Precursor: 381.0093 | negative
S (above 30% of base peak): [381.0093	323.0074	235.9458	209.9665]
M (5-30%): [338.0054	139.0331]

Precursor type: [M-H]-
Enter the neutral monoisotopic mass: 382.0178
Provide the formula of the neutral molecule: C16H11BrN6O
Functional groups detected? amide; benzene ring; pyridine; pyrazole; aryl bromide
Structural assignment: c1(-c2cc(C(=O)Nc3n[nH]c4cc(Br)ccc34)[nH]n2)cccnc1
Instrument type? Orbitrap ID-X
Which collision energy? 20% (normalized)
